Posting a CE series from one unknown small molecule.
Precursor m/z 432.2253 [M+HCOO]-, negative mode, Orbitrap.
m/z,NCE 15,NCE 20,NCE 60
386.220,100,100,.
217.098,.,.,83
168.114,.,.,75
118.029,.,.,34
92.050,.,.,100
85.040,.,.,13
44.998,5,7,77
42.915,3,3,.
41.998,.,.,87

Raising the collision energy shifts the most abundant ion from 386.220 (C20H28N5O3-) to 92.050 (C6H6N-).
formula	C20H29N5O3
smiles	C(=O)(NC(C)(C)C)c1cccc(NC(=O)N2CCC(N3CCNC3=O)CC2)c1
